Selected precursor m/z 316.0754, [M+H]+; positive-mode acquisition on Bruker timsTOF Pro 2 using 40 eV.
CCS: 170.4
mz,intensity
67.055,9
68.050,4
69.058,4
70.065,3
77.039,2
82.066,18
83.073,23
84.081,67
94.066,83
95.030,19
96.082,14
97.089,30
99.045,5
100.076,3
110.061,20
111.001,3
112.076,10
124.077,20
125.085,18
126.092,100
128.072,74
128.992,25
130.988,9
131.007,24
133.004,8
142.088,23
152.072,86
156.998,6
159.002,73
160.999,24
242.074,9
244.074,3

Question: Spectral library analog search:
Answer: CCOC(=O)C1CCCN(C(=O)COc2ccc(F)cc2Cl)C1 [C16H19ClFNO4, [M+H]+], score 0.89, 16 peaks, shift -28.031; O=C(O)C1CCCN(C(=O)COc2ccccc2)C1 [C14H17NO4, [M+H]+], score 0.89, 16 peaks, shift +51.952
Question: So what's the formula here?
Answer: C14H15ClFNO4
Question: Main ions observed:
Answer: 159.002 C7H5ClFO+; 128.072 C6H10NO2+; 126.092 C7H12NO+
Question: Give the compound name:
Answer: 1-[2-(3-chloro-4-fluorophenoxy)acetyl]piperidine-3-carboxylic acid
Question: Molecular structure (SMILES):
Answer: O=C(O)C1CCCN(C(=O)COc2ccc(F)c(Cl)c2)C1
